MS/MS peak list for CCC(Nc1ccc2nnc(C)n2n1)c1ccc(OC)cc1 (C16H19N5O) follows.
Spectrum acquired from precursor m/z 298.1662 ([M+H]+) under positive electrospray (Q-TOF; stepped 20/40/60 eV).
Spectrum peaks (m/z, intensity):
large (over 30%):
150.0780, 121.0653, 298.1670
medium (5 to 30%):
149.0965, 91.0546
small (up to 5%):
77.0386, 78.0459, 134.0729
Collision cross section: 175.9
